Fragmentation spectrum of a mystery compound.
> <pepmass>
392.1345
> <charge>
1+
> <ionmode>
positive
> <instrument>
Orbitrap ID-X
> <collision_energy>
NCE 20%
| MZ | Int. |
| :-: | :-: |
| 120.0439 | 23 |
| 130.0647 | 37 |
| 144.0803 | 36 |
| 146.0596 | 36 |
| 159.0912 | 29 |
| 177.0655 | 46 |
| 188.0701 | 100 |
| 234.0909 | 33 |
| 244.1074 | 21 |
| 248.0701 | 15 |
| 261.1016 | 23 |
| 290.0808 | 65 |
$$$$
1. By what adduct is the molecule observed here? [M+H]+
2. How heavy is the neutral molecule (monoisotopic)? 391.1281
3. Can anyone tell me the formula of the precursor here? C20H18N5O4+
4. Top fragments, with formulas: 188.0701 C11H10NO2+, 159.0912 C10H11N2+, 144.0803 C10H10N+, 130.0647 C9H8N+
5. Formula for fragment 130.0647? C9H8N+
6. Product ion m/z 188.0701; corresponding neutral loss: C9H8N4O2
7. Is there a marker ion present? 159.0912 = tryptophan immonium; 130.0647 = indolylmethyl (quinolinium)
8. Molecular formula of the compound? C20H17N5O4
9. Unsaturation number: 15
10. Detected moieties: carboxylic acid; amide; benzene ring; indole
11. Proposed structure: n1nn(CC(=O)NC(Cc2c[nH]c3ccccc23)C(=O)O)c(=O)c2ccccc12
